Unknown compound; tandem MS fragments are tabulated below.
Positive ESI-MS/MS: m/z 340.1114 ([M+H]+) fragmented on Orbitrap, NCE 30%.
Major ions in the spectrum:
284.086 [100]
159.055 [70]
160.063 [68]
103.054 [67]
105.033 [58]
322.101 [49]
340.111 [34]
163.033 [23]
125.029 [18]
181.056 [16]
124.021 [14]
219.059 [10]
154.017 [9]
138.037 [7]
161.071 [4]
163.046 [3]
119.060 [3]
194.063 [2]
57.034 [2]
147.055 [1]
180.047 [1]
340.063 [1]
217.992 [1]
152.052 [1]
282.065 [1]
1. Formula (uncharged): C18H17N3O2S
2. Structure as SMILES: CCC(=O)Nc1ccc(SCc2nnc(-c3ccccc3)o2)cc1
3. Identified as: N-(4-{[(5-PHENYL-1,3,4-OXADIAZOL-2-YL)METHYL]SULFANYL}PHENYL)PROPANAMIDE
